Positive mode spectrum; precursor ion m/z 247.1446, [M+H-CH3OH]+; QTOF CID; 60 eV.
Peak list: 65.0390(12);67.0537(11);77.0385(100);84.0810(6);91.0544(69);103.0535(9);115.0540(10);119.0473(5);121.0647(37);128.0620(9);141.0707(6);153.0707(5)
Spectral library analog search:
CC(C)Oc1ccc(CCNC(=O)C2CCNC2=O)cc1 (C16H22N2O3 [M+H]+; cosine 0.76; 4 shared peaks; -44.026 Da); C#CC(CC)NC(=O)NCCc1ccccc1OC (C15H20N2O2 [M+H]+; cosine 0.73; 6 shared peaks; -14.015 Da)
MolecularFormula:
C15H22N2O3
Can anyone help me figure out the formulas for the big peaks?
121.0647 C8H9O+, 91.0544 C7H7+, 77.0385 C6H5+
Diagnostic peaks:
91.0544 = benzyl/tropylium, 77.0385 = phenyl
Tentative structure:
COC1(CNC(=O)NCc2cccc(CO)c2)CCC1
